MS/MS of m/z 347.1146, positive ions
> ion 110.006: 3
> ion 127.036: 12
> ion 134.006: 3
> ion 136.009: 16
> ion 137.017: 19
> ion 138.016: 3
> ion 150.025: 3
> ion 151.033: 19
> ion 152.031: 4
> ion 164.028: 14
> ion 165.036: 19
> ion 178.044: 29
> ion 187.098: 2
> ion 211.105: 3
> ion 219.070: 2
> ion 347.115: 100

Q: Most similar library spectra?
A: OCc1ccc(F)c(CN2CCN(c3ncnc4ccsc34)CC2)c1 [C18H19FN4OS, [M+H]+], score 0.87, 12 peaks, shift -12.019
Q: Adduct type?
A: [M+H]+
Q: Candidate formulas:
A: C17H16F2N4S (+2.7 ppm), C11H24ClN2O6P (+3.7 ppm), C19H17ClF2N2 (+7.2 ppm); 90 CHNOPSFCl formulas within 10 ppm
Q: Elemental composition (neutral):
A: C17H16F2N4S
Q: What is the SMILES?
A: Fc1cccc(CN2CCN(c3ncnc4ccsc34)CC2)c1F
Q: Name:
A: 1-[(2,3-difluorophenyl)methyl]-4-{thieno[3,2-d]pyrimidin-4-yl}piperazine
Q: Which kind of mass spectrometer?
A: Bruker timsTOF Pro 2
Q: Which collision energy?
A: stepped 20/40/60 eV
Q: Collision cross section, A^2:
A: 180.3
